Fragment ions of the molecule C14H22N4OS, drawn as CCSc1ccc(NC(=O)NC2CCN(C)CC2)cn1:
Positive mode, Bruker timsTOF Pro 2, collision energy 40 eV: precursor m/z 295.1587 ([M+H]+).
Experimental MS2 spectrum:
above 30% of base peak: 98.0968 [C6H12N+] 153.0121 [C6H5N2OS+] 181.0434 [C8H9N2OS+] | 5-30%: 70.0658 [C4H8N+] 115.1236 [C6H15N2+] 119.0247 [C6H3N2O+] 141.1024 [C7H13N2O+] | below 5%: 96.0812 [C6H10N+] 153.0493 [C7H9N2S+]
